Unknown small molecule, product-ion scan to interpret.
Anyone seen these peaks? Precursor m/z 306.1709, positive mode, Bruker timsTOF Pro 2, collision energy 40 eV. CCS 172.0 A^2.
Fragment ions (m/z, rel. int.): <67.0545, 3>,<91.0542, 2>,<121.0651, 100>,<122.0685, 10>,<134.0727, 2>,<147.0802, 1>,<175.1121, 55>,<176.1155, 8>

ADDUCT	[M+H]+
FORMULA	C17H23NO4
SMILES	COC(=O)C(C)NC(=O)C1(c2ccc(OC)cc2)CCCC1
NAME	methyl (2S)-2-{[1-(4-methoxyphenyl)cyclopentyl]formamido}propanoate
